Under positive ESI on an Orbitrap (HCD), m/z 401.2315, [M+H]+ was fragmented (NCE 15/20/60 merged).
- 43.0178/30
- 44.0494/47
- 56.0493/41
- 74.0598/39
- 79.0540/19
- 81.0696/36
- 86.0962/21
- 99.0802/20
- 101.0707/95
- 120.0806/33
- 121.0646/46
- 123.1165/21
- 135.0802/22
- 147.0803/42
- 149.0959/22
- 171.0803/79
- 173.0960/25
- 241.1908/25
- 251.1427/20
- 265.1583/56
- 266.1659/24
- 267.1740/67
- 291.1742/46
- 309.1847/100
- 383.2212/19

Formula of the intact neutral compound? C24H32O5
Annotate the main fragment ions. 309.1847 C21H25O2+, 267.1740 C19H23O+, 171.0803 C12H11O+
What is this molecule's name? deprodone propionate
What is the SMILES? C1CC2C(C(O)CC3(C)C2CCC3(OC(=O)CC)C(C)=O)C2(C)C=CC(=O)C=C12
